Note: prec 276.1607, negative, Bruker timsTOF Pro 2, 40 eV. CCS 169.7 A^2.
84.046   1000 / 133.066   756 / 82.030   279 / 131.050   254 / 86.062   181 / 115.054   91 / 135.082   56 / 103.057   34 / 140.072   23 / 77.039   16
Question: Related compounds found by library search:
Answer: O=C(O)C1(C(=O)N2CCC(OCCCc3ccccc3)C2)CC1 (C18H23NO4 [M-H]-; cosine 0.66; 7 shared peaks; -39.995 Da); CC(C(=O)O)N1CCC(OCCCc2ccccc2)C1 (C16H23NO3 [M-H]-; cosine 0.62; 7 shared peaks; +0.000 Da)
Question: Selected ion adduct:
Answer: [M-H]-
Question: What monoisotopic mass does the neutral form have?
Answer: 277.1678
Question: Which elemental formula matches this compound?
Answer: C16H23NO3
Question: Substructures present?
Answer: carboxylic acid; tertiary amine; benzene ring; pyrrolidine
Question: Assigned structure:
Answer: O=C(O)CCN1CCC(OCCCc2ccccc2)C1
